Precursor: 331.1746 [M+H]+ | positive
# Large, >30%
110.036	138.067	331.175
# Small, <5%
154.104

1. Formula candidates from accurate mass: C10H27FN6OS2 (+0.4 ppm), C15H21F3N4O (+1.7 ppm), C17H30O2S2 (-4.2 ppm), C9H24ClFN8O2 (-6.5 ppm), C12H25F3N4OS (-8.5 ppm); 42 CHNOPSFCl formulas within 10 ppm
2. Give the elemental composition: C15H21F3N4O
3. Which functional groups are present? amide, piperidine, trifluoromethyl
4. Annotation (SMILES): C1CC(C(F)(F)F)C2(CCC2)CN1C(=O)c1nn(CC)nc1C
5. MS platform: Bruker timsTOF Pro 2
6. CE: 20/40/60 eV combined
7. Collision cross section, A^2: 170.9
